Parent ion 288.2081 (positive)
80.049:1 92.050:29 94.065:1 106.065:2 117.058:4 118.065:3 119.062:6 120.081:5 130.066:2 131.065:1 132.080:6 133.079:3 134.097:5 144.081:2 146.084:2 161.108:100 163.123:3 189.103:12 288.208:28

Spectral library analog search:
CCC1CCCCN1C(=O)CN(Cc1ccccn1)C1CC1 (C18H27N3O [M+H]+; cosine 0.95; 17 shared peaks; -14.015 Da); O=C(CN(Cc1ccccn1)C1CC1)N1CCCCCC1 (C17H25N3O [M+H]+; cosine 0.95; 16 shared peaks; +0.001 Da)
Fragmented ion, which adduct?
[M+H]+
Best-fit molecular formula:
C17H25N3O
Major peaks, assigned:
189.103 C11H13N2O+, 163.123 C10H15N2+, 161.108 C10H13N2+, 132.080 C9H10N+, 120.081 C8H10N+, 119.062 C7H7N2+, 117.058 C8H7N+, 92.050 C6H6N+
Which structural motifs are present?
amide; tertiary amine; pyridine; piperidine
Translate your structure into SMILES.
CC1CCCN(C(=O)CN(Cc2ccccn2)C2CC2)C1
Library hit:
2-{cyclopropyl[(pyridin-2-yl)methyl]amino}-1-(3-methylpiperidin-1-yl)ethan-1-one
MS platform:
Bruker timsTOF Pro 2
Collision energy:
stepped 20/40/60 eV
Collision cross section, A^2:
170.3
